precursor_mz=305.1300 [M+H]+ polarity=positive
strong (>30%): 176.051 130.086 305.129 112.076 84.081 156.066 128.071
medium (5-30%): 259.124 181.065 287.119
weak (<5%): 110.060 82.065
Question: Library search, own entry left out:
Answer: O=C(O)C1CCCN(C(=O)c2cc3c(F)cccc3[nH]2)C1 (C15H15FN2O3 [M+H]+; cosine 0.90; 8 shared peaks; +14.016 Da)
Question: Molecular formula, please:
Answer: C16H17FN2O3
Question: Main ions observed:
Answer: 176.051 C10H7FNO+, 156.066 C7H10NO3+, 130.086 C6H12NO2+, 112.076 C6H10NO+, 84.081 C5H10N+
Question: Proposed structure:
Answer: Cc1ccc(F)c2[nH]c(C(=O)N3CCC(C)(C(=O)O)C3)cc12
Question: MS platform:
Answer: Bruker timsTOF Pro 2
Question: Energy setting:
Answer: 20 eV
Question: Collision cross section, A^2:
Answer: 170.1
